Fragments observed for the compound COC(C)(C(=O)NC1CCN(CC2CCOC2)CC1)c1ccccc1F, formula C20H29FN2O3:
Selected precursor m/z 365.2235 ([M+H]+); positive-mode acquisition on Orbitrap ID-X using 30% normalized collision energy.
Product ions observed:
# INTENSE, > 30 %
333.1968 [C19H26FN2O2+], 166.1225 [C10H16NO+], 98.0962 [C6H12N+], 365.2225 [C20H30FN2O3+], 96.0806 [C6H10N+]
# MODERATE, 5–30 %
70.0650 [C4H8N+], 168.1382 [C10H18NO+], 140.1068 [C8H14NO+], 305.2023 [C18H26FN2O+], 200.1068 [C13H14NO+], 313.1905 [C19H25N2O2+], 138.0912 [C8H12NO+]
